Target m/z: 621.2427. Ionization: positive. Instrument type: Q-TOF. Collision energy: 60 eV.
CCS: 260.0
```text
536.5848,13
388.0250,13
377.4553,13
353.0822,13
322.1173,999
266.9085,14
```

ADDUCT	[2M+Na]+
NEUTRAL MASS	299.1270
FORMULA	C16H17N3O3
FRAGMENTS	322.1173 C16H17N3NaO3+
